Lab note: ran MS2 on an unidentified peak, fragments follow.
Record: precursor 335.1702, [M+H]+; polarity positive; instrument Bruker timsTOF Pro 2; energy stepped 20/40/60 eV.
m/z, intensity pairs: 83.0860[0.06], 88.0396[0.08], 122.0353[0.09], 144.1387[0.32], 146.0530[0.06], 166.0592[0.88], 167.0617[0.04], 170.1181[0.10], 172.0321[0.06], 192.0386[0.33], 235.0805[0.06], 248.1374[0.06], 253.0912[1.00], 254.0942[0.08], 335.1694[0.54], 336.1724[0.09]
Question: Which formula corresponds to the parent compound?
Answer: C14H21F3N4O2
Question: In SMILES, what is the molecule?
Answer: O=C(Nc1ccn(CC(F)(F)F)n1)N(CCO)C1CCCCC1
Question: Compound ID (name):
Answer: 1-cyclohexyl-1-(2-hydroxyethyl)-3-[1-(2,2,2-trifluoroethyl)-1H-pyrazol-3-yl]urea
